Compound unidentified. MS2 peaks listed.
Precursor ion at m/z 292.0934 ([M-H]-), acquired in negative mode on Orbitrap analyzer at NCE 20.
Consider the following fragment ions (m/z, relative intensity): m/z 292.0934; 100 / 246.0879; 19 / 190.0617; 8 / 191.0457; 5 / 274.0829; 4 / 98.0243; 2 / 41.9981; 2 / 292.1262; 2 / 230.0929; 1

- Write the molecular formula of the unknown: C13H15N3O5
- Groups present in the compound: carboxylic acid, amide, alcohol, pyridine
- Assigned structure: Cc1cc(C(=O)NCC(C)(O)C(=O)O)c2c(C)noc2n1
